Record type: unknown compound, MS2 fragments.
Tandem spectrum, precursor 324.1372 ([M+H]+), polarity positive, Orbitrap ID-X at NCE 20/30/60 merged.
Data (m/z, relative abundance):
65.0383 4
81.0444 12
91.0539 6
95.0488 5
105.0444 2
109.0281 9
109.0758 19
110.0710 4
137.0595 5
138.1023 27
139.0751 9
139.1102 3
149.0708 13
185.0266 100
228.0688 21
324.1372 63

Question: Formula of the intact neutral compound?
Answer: C15H21N3O3S
Question: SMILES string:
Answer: CCOc1ccc(S(=O)(=O)N(C)Cc2cnn(CC)c2)cc1
